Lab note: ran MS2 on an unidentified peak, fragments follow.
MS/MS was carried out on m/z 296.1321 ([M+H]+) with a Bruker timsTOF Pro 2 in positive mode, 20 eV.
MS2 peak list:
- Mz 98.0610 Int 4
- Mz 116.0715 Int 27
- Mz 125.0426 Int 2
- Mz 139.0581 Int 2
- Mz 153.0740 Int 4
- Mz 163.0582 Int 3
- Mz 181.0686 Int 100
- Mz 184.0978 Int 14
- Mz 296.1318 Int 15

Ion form [M+H]+; neutral M computed as 296.1321 - 1.0073 = 295.1248.
Candidates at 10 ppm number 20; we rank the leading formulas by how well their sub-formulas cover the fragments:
C15H21NO3S +2.1 ppm, 100%
C8H18FN7O2S +7.3 ppm, 100%
C12H19F2NO5 +5.7 ppm, 93%
Equal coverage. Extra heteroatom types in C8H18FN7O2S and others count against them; C15H21NO3S stands (+2.1 ppm, RDBE 6).
Fragments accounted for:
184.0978 C9H14NO3+, loss of C6H8S
181.0686 C10H13OS+, loss of C5H9NO2
163.0582 C10H11S+, loss of C5H11NO3
153.0740 C9H13S+, loss of C6H9NO3
116.0715 C5H10NO2+, loss of C10H12OS
98.0610 C5H8NO+, loss of C10H14O2S
Structure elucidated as Cc1cc(CCCC(=O)N2CCC(C(=O)O)C2)c(C)s1; its formula is C15H21NO3S.
Isomers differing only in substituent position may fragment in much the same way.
